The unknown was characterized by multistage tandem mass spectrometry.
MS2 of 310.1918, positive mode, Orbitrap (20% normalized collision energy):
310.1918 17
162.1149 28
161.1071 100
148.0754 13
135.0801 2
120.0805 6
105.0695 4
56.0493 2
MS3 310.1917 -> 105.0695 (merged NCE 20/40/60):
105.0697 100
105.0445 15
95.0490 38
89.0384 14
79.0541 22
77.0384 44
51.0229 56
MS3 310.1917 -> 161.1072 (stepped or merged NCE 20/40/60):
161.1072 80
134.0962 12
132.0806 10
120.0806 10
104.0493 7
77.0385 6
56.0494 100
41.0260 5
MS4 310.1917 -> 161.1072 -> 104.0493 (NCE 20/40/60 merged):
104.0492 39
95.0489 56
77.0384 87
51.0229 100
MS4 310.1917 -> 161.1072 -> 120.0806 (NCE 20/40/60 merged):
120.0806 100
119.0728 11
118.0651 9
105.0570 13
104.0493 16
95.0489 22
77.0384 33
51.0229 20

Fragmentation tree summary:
C19H24N3O+ -(C11H15N3O)-> C8H9+
C19H24N3O+ -(C9H11NO)-> C10H13N2+ -(C3H7N)-> C7H6N+
C19H24N3O+ -(C9H11NO)-> C10H13N2+ -(C2H3N)-> C8H10N+
{"adduct": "[M+H]+", "formula": "C19H23N3O", "name": "N-(1-(4-METHOXYPHENYL)ETHYLIDENE)-4-PHENYL-1-PIPERAZINAMINE", "smiles": "c1cc(C(C)=NN2CCN(c3ccccc3)CC2)ccc1OC"}
